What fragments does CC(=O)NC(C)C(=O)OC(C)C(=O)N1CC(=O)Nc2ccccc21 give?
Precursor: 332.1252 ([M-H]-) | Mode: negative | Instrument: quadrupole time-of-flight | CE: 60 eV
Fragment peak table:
s [>30%]: m/z 117.046 [C7H5N2-] 88.041 [C3H6NO2-]
m [5-30%]: m/z 147.055 [C8H7N2O-] 145.041 [C8H5N2O-] 133.040 [C7H5N2O-]
